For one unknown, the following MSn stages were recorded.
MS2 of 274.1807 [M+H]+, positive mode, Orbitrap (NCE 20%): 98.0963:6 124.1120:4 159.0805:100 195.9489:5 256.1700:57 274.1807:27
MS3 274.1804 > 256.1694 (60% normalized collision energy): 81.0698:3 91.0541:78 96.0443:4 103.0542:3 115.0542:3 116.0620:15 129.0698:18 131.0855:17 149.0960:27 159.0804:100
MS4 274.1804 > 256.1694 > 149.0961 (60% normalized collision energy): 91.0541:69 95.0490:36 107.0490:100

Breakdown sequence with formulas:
C17H24NO2+ -(H2O)-> C17H22NO+
Q: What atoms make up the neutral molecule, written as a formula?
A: C17H23NO2
Q: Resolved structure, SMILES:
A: CC1(O)CCCN(C(=O)c2ccc3c(c2)CCCC3)C1
